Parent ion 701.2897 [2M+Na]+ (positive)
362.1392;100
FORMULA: C18H18FN5O
FRAGMENTS: 362.1392 C18H18FN5NaO+
INSTRUMENT: Bruker timsTOF Pro 2
COLLISION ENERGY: 20 eV
CCS: 253.3
